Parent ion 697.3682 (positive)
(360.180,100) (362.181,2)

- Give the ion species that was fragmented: [2M+Na]+
- Suggest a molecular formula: C19H23N5O
- Major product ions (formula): 360.180 C19H23N5NaO+
- Instrument: Bruker timsTOF Pro 2
- CE: stepped 20/40/60 eV
- Collision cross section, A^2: 285.3
